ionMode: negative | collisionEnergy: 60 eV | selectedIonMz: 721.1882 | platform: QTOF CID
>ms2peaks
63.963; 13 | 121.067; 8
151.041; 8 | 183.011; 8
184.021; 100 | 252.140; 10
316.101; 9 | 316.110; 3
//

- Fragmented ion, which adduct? [2M-H]-
- Assigned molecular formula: C18H19NO5S
- Ion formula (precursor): C36H37N2O10S2-
- Top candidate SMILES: COc1cccc(CS(=O)(=O)N2CCC(C(=O)O)c3ccccc32)c1
- What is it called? 1-[(3-methoxyphenyl)methanesulfonyl]-1,2,3,4-tetrahydroquinoline-4-carboxylic acid
